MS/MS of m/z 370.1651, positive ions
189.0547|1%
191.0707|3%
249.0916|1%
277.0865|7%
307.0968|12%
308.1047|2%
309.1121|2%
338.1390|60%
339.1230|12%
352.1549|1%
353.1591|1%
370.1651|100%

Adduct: [M+H]+
Neutral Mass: 369.1576
Candidate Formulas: C13H25ClFN5O4 (-0.2 ppm), C21H23NO5 (+0.5 ppm), C12H25F2N7S2 (-0.7 ppm), C19H28FNOS2 (-4.9 ppm); 31 CHNOPSFCl formulas within 5 ppm
Formula: C21H23NO5
Neutral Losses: CH5N (methylamine) to 339.1230, CH4O (methanol) to 338.1390
Class: Benzazepines
Np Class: Alkaloids / Tyrosine alkaloids
Smiles: COc1cc2c(cc1O)C1(OC)Cc3ccc4c(c3C1N(C)CC2)OCO4
Name: Fumaritridine
Instrument: Orbitrap ID-X
Collision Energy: 20% (normalized)
